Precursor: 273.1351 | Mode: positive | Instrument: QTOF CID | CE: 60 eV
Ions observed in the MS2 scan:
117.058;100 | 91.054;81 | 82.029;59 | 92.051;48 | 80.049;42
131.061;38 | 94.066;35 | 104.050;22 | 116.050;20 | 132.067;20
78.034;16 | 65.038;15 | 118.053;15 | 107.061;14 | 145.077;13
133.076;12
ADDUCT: [M+H]+
FORMULA: C14H16N4O2
GROUPS: lactam, secondary amine, pyridine
SMILES: CN1C(=O)CC(NCc2ccon2)C1c1cccnc1
